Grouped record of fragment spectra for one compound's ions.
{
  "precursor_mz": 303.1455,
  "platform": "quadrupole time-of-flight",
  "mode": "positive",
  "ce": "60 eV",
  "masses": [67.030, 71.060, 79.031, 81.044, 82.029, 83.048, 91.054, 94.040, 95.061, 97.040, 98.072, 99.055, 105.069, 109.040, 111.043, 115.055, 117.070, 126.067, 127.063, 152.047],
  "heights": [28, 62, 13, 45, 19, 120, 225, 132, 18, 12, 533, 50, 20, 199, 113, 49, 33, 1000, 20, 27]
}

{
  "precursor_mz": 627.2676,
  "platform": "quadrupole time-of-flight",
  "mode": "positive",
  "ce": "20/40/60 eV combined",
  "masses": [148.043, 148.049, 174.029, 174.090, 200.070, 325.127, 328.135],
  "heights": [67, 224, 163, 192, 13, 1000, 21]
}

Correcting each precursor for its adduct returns 302.1382 from 303.1455 as [M+H]+, 302.1392 from 627.2676 as [2M+Na]+.
Formula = C15H18N4O3
Fragments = from the [2M+Na]+ precursor, 325.127 C15H18N4NaO3+, 174.090 C9H13NNaO+, 174.029 C8H4N3O2+, 148.049 C5H7N3NaO+
Smiles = c1ccc(CC(CO)NC(=O)Nc2nccn(C)c2=O)cc1
